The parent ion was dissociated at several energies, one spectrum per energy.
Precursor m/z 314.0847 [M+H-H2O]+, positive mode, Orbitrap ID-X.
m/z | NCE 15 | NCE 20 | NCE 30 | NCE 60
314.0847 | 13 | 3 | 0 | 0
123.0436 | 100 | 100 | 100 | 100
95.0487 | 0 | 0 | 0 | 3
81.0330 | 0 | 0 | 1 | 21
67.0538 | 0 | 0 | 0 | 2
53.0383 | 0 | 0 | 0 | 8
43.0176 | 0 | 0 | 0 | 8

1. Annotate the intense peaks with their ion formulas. 123.0436 C7H7O2+, 81.0330 C5H5O+
2. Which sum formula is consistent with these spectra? C17H17NO4S
3. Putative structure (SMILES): Cc1cc(C(=O)NCC(O)(c2ccsc2)c2ccco2)c(C)o1
